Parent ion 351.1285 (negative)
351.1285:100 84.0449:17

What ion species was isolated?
[M-H]-
Chemical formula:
C19H20N4OS
What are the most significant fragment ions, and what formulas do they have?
84.0449 C4H6NO-
What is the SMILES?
CCc1cc2c(Nc3ccc(CN4CCCC4=O)cc3)ncnc2s1
MS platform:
Orbitrap ID-X
Energy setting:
20% (normalized)
